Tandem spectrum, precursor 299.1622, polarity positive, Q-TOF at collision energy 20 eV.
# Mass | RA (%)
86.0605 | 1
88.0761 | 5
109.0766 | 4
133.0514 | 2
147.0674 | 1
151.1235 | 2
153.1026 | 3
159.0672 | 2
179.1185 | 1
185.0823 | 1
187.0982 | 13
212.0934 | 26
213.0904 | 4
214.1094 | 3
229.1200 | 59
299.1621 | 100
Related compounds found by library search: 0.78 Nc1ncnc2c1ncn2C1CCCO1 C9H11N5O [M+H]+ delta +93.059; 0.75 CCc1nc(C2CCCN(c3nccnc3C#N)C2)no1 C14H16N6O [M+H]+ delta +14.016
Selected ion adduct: [M+H]+
Molecular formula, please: C15H18N6O
Which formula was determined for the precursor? C15H19N6O+
Which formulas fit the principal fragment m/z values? 229.1200 C11H13N6+; 213.0904 C10H9N6+; 212.0934 C11H10N5+; 187.0982 C10H11N4+; 109.0766 C6H9N2+
Any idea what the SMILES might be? CC(C)c1nc(C2CCCN(c3nccnc3C#N)C2)no1
